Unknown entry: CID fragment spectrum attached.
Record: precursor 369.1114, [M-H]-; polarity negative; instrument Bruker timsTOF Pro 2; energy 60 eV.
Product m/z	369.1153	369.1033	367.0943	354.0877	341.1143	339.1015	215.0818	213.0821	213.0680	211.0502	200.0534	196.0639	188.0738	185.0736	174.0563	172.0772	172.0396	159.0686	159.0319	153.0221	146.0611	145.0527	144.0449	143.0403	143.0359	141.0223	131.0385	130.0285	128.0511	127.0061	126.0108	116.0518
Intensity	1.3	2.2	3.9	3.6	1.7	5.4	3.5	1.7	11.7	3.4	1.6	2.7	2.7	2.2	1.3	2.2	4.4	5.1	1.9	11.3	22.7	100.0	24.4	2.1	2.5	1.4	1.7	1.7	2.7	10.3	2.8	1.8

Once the [M-H]- adduct is accounted for, M = 369.1114 + 1.0073 = 370.1187 Da.
Taking C19H19ClN4O2 from the 122 candidates at 10 ppm (-2.6 ppm error, RDBE 12).
Fragment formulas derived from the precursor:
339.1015 C18H16ClN4O-, loss of formaldehyde (CH2O)
153.0221 C7H6ClN2-, loss of C12H12N2O2
146.0611 C9H8NO-, loss of C10H10ClN3O
144.0449 C9H6NO-, loss of C10H12ClN3O
127.0061 C5H4ClN2-, loss of C14H14N2O2
These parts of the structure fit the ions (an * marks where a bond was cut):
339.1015 *CCc1cc(C(=O)N2CCN(c3ccc(Cl)cn3)CC2)ccc1N*
146.0611 *c1ccc2c(c1)CCC(=O)N2
144.0449 *c1ccc2c(c1)CCC(=O)N2
127.0061 *N(*)c1ccc(Cl)cn1
Which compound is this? 6-[4-(5-chloropyridin-2-yl)piperazine-1-carbonyl]-1,2,3,4-tetrahydroquinolin-2-one, C19H19ClN4O2, SMILES O=C1CCc2cc(C(=O)N3CCN(c4ccc(Cl)cn4)CC3)ccc2N1.
